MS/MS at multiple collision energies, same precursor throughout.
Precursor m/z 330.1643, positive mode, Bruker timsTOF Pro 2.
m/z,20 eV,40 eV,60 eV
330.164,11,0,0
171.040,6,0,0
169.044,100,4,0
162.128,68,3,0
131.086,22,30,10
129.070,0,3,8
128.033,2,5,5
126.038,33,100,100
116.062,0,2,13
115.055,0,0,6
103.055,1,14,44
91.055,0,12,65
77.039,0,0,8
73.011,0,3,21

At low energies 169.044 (C7H9N2OS+) dominates the spectrum; 126.038 (C6H8NS+) does so at high energies.
Adduct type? [M+H]+
Major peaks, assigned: 169.044 C7H9N2OS+; 162.128 C11H16N+; 131.086 C10H11+; 126.038 C6H8NS+; 116.062 C9H8+; 103.055 C8H7+; 91.055 C7H7+
Which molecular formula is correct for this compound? C18H23N3OS
Give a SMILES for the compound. Cc1csc(C(C)NC(=O)N(C)CC2(c3ccccc3)CC2)n1
